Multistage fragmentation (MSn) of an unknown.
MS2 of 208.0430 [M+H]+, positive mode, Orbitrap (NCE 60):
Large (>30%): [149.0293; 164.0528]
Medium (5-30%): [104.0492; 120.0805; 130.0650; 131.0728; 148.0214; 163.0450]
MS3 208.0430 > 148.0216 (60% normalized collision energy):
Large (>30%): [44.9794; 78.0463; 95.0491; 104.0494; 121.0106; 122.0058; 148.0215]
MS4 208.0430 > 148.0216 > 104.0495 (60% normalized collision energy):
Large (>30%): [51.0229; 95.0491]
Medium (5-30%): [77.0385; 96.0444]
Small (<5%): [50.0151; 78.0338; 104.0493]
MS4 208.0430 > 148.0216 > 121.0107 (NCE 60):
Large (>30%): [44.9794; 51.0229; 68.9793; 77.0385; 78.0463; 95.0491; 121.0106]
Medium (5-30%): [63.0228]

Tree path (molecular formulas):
C10H10NO2S+ -(C2H4O2)-> C8H6NS+ -(CS)-> C7H6N+
C10H10NO2S+ -(C2H4O2)-> C8H6NS+ -(CHN)-> C7H5S+
Empirical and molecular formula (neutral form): C10H9NO2S. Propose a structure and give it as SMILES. Cc1cc(C)c2cc(C(=O)O)sc2n1. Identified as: 4,6-dimethylthieno[2,3-b]pyridine-2-carboxylic acid.
